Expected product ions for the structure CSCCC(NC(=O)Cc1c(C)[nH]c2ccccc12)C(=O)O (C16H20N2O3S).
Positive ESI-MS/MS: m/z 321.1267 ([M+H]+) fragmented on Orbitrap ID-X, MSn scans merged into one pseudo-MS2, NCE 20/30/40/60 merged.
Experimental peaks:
m/z = 61.0105,77.0385,91.0542,95.0491,103.0541,104.0526,105.0447,115.0542,117.0573,117.0698,128.0494,143.0729,144.0805,150.0582,227.1179,273.1232,275.1214,321.1268
I(rel) = 2,12,6,8,6,3,2,8,4,4,4,13,100,9,3,3,2,2
label = C2H5S+,C6H5+,-,-,-,C4H10NS+,-,C9H7+,C8H7N+,-,C9H6N+,C10H9N+,C10H10N+,C5H12NO2S+,C14H15N2O+,C15H17N2O3+,C15H19N2OS+,C16H21N2O3S+
